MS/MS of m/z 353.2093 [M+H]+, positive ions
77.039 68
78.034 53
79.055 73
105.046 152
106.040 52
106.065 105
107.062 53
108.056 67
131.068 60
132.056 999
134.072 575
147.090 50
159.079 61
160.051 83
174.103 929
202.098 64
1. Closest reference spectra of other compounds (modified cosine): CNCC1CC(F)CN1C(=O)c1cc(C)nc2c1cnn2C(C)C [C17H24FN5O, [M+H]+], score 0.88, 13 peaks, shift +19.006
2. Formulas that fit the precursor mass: C11H26ClFN10 (+1.6 ppm), C19H24N6O (+2.5 ppm), C11H25F5N6O (+2.9 ppm), C16H28N6OS (-7.1 ppm); 35 CHNOPSFCl formulas within 10 ppm
3. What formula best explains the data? C19H24N6O
4. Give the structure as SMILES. Cc1cc(C(=O)N2CCCC(n3ccnc3)C2)c2cnn(C(C)C)c2n1
5. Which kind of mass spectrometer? Bruker timsTOF Pro 2
6. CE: 60 eV
7. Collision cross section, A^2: 194.0
